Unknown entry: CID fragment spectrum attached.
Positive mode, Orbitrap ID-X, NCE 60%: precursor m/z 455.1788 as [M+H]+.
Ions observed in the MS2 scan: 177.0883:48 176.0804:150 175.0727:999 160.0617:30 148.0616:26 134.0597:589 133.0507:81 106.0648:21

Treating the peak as [M+H]+ leaves a neutral of 455.1788 - 1.0073 = 454.1715 Da.
Only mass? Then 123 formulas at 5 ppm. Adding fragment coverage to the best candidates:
C19H28FN6O2PS -0.2 ppm, 100%
C20H22N8O5 +0.5 ppm, 100%
C18H24F2N8O2S +0.9 ppm, 100%
Equal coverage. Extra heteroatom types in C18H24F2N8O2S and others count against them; C20H22N8O5 stands (+0.5 ppm, RDBE 14).
Working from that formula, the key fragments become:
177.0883 C7H9N6+, loss of C13H14N2O5
176.0804 C7H8N6+, loss of C13H15N2O5
175.0727 C7H7N6+, loss of C13H16N2O5
160.0617 C7H6N5+, loss of C13H17N3O5
134.0597 C8H8NO+, loss of C12H15N7O4
Product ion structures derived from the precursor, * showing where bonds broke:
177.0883 *Cc1cnc2nc(N)nc(N)c2n1
176.0804 *Cc1cnc2nc(N)nc(N)c2n1
175.0727 *Cc1cnc2nc(N)nc(N)c2n1
134.0597 *C(=O)c1ccc(N(*)C)cc1
Assign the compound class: Organic acids and derivatives > Carboxylic acids and derivatives > Amino acids, peptides, and analogues
Conclusion: methotrexate, C20H22N8O5, CN(Cc1cnc2nc(N)nc(N)c2n1)c1ccc(C(=O)NC(CCC(=O)O)C(=O)O)cc1.
